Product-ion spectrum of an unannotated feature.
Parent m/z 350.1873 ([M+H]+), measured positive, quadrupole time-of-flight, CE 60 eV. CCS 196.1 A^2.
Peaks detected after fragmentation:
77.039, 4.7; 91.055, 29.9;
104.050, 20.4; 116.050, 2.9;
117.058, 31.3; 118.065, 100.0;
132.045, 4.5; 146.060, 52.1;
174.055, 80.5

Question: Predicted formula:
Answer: C21H23N3O2
Question: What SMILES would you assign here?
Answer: Cc1cccc(N2CCN(C(=O)c3ccc4c(c3)CCC(=O)N4)CC2)c1
Question: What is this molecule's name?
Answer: 6-[4-(3-methylphenyl)piperazine-1-carbonyl]-1,2,3,4-tetrahydroquinolin-2-one
